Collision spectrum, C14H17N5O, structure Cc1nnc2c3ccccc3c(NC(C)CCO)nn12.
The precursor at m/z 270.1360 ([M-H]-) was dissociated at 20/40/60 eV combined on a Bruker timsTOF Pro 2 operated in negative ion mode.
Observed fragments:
mass	height %
270.137	100
224.094	15
198.079	44
183.068	24
182.063	6
171.067	4
155.048	2
140.038	2
102.036	11
CCS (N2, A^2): 163.8
